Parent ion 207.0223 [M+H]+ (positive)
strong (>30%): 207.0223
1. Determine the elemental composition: C9H6N2O2S
2. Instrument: Orbitrap ID-X
3. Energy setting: NCE 20
